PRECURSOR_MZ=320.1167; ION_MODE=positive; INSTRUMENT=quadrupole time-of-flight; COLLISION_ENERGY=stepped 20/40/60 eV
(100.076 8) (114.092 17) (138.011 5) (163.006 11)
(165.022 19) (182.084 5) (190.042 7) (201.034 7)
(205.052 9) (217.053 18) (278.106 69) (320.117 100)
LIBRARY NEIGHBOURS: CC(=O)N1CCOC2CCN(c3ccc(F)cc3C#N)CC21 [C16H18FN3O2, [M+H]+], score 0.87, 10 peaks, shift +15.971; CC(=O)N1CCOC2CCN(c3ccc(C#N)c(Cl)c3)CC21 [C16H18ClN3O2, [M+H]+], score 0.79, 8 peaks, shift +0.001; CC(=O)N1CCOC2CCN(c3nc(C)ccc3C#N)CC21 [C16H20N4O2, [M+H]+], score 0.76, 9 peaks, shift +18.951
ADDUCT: [M+H]+
CANDIDATE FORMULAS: C16H18ClN3O2 (+2.1 ppm), C9H20F3N5S2 (-5.6 ppm), C8H23Cl2N7S (-5.8 ppm); 55 CHNOPSFCl formulas within 10 ppm
FORMULA: C16H18ClN3O2
FRAGMENTS: 278.106 C14H17ClN3O+, 217.053 C12H10ClN2+, 165.022 C8H6ClN2+
NEUTRAL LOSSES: C2H2O (ketene) to 278.106
DIAGNOSTIC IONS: 100.076 = methylene-morpholinium
SMILES: CC(=O)N1CCOC2CCN(c3cc(Cl)ccc3C#N)CC21
NAME: 2-{4-acetyl-octahydro-2H-pyrido[4,3-b][1,4]oxazin-6-yl}-4-chlorobenzonitrile
